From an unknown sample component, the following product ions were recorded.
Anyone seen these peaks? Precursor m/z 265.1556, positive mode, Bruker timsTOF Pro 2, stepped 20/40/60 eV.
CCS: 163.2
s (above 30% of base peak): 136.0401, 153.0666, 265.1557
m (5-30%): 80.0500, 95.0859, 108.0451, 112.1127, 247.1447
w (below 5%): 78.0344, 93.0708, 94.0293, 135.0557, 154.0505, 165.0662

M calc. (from [M+H]+): 265.1556 - 1.0073 = 264.1483 Da
12 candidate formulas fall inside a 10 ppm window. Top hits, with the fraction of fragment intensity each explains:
C7H20N8OS +0.9 ppm, 85%
C14H20N2O3 +3.5 ppm, 100%
C9H21ClN6O +6.8 ppm, 81%
Formula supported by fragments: C14H20N2O3, +3.5 ppm, RDBE 6.
Top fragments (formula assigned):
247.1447 C14H19N2O2+, loss of water (H2O)
153.0666 C7H9N2O2+, loss of C7H12O
136.0401 C7H6NO2+, loss of C7H15NO
112.1127 C7H14N+, loss of C7H7NO3
108.0451 C6H6NO+, loss of C8H15NO2
95.0859 C7H11+, loss of C7H10N2O3
80.0500 C5H6N+, loss of C9H15NO3
Final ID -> O=C(NC(CO)C1CCCC1)c1ncoc1C1CC1 | C14H20N2O3
